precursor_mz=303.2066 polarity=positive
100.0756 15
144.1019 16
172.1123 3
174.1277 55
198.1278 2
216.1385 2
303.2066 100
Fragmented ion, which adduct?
[M+H]+
Formula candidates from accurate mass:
C18H26N2O2 (-0.3 ppm), C8H24F2N8O2 (+1.0 ppm), C13H27ClN6 (+2.5 ppm), C11H26N8S (-2.6 ppm); 7 CHNOPSFCl formulas within 5 ppm
Assigned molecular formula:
C18H26N2O2
Proposed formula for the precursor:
C18H27N2O2+
Interpreted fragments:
174.1277 C12H16N+; 144.1019 C7H14NO2+; 100.0756 C5H10NO+
Any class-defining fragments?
100.0756 = methylene-morpholinium
Output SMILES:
Cc1ccc2c(c1)c(C)c(C)n2CC(O)CN1CCOCC1
What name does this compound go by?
1-(4-morpholinyl)-3-(2,3,5-trimethyl-1H-indol-1-yl)-2-propanol
MS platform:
Orbitrap ID-X
Collision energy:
NCE 20%
